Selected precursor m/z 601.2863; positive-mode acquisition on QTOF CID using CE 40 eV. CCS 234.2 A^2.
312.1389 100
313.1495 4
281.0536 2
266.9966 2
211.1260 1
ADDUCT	[2M+Na]+
NEUTRAL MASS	289.1489
FORMULA	C14H21F2NO3
